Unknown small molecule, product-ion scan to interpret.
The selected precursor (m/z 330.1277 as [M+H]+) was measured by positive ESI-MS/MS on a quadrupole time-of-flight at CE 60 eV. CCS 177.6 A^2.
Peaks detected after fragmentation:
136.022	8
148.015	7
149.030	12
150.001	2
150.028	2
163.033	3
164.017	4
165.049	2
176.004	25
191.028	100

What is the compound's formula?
C17H19N3O2S
Assigned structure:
C1CC1NC(=O)C1(C(=O)N=c2sc3ccccc3n2C)CCC1
